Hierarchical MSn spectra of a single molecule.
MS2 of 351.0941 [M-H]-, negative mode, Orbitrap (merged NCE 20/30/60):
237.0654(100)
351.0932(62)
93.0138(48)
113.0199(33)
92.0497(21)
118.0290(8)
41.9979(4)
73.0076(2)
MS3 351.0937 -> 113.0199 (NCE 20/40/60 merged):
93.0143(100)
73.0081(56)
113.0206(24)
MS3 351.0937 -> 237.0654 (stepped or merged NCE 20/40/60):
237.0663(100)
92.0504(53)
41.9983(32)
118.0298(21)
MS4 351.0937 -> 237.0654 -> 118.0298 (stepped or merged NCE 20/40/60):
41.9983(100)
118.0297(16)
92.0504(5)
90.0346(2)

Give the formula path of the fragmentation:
C20H13F2N2O2- -(C14H10N2O2)-> C6H3F2-
C20H13F2N2O2- -(C6H4F2)-> C14H9N2O2- -(C7H5NO)-> C7H4NO-
FORMULA: C20H14F2N2O2
SMILES: O=C(Nc1ccccc1)c1ccc(NC(=O)c2cc(F)ccc2F)cc1
